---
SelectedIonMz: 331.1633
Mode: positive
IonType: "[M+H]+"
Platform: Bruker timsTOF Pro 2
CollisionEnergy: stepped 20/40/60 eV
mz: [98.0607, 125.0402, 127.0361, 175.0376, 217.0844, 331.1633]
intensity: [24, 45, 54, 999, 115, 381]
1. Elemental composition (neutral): C16H21F3N2O2
2. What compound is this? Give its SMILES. CC(C)Oc1ccc(CNC(=O)C2CCNC2)c(C(F)(F)F)c1
